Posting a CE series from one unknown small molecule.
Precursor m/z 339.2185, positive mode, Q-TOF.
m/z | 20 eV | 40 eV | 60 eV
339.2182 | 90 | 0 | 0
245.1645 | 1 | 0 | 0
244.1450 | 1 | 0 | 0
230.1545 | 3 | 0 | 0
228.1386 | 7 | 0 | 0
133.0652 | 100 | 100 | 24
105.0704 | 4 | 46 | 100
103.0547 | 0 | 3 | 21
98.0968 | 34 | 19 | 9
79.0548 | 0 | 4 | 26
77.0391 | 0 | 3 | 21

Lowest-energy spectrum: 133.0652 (C9H9O+) on top. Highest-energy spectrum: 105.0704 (C8H9+) on top.
- What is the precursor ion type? [M+H]+
- Write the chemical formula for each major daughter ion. 133.0652 C9H9O+, 105.0704 C8H9+, 103.0547 C8H7+, 98.0968 C6H12N+, 79.0548 C6H7+, 77.0391 C6H5+
- Elemental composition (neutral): C20H26N4O
- Structure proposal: Cc1ccc(C)c(C(=O)N(Cc2cncnc2)C2CCCNCC2)c1
